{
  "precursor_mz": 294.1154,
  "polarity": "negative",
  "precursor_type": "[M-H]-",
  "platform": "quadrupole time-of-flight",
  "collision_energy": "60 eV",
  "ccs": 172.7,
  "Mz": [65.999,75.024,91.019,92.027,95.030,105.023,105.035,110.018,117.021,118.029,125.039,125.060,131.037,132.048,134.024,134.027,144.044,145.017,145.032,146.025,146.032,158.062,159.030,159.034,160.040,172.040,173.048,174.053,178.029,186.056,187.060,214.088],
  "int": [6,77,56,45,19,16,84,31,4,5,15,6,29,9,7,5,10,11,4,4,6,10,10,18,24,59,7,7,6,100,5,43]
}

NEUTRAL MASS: 295.1220
FORMULA: C15H18FNO4
GROUPS: carboxylic acid; amide; methoxy; benzene ring; aryl fluoride
SMILES: COc1cccc(C(=O)NC2(C(=O)O)CCCCC2)c1F
